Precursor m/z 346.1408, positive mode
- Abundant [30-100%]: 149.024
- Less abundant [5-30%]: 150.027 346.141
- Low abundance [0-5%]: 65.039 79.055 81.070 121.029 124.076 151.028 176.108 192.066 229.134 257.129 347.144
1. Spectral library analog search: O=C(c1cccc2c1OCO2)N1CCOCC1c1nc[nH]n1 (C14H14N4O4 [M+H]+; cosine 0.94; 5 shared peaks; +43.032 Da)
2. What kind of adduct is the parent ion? [M+H]+
3. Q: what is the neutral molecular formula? C17H19N3O5
4. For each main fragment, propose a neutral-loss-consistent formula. 192.066 C10H10NO3+, 149.024 C8H5O3+, 121.029 C7H5O2+
5. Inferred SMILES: CC(C)c1nnc(C2CN(C(=O)c3cccc4c3OCO4)CCO2)o1
6. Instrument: Bruker timsTOF Pro 2
7. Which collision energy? stepped 20/40/60 eV
8. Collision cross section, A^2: 179.3
